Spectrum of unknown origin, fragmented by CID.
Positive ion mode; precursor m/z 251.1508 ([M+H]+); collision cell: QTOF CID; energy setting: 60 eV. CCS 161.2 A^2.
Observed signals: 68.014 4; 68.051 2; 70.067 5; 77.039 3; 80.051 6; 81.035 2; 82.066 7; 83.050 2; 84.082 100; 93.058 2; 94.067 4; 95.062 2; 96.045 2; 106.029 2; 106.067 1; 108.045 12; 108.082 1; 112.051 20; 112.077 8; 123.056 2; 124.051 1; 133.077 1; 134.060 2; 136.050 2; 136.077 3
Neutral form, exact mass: 250.1430. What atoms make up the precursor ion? C12H19N4O2+. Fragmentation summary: 112.051 C4H6N3O+; 108.045 C6H6NO+; 84.082 C5H10N+. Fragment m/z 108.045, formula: C6H6NO+. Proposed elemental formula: C12H18N4O2. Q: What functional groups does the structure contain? lactam, aniline nitrogen, pyrimidine. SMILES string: C1CCC(Nc2cc(OCC)ncn2)C(=O)NC1. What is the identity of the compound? 3-[(6-ethoxypyrimidin-4-yl)amino]azepan-2-one.
